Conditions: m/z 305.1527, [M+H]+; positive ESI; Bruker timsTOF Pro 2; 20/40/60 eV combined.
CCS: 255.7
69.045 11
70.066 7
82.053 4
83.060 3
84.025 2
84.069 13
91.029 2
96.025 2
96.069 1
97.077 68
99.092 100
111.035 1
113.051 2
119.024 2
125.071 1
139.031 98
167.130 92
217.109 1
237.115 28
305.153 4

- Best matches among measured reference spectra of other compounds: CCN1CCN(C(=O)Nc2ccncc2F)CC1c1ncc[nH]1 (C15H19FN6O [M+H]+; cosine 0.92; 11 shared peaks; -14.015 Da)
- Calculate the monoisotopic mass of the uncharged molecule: 304.1448
- Neutral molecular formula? C14H17FN6O
- Interpreted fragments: 237.115 C11H14FN4O+, 139.031 C6H4FN2O+, 99.092 C5H11N2+, 97.077 C5H9N2+, 84.069 C4H8N2+, 82.053 C4H6N2+, 70.066 C4H8N+, 69.045 C3H5N2+
- Contained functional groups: tertiary amine; urea; pyridine; piperazine; imidazole; aryl fluoride
- Give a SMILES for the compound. CN1CCN(C(=O)Nc2ccncc2F)CC1c1ncc[nH]1
